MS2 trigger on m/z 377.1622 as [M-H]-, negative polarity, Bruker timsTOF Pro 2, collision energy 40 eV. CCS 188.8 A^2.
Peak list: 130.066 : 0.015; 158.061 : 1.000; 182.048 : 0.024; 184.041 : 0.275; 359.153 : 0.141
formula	C21H22N4O3
neutral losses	H2O (water) to 359.153
smiles	O=C(Cc1cc2ccccc2[nH]c1=O)NCc1ccnc(N2CCOCC2)c1
